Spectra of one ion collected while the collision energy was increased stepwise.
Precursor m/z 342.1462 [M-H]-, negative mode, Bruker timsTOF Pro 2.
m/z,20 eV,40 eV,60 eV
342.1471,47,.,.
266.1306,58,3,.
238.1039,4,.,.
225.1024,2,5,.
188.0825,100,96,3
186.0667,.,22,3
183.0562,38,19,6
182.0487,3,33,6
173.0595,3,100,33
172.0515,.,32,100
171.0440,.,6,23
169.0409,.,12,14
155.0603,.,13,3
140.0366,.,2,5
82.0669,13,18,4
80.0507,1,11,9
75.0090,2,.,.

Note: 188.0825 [C10H10N3O-] is the top peak at low CE, replaced by 172.0515 [C9H6N3O-] once the energy is high.
{"fragments": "266.1306 C16H16N3O-; 188.0825 C10H10N3O-; 186.0667 C10H8N3O-; 183.0562 C11H7N2O-; 182.0487 C11H6N2O-; 172.0515 C9H6N3O-; 169.0409 C10H5N2O-; 155.0603 C10H7N2-", "formula": "C18H21N3O4", "name": "2-(methoxymethyl)-1-(1-methyl-5-phenyl-1H-pyrazole-4-carbonyl)pyrrolidine-2-carboxylic acid", "smiles": "COCC1(C(=O)O)CCCN1C(=O)c1cnn(C)c1-c1ccccc1"}
